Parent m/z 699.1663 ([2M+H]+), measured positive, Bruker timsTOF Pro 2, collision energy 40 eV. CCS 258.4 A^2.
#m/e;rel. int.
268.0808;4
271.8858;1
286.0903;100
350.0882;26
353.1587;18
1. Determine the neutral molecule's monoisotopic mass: 349.0806
2. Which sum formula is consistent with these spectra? C17H19NO3S2
3. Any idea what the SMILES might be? Cc1c(CS(C)=O)cccc1NC(=O)c1cc2c(s1)CCOC2
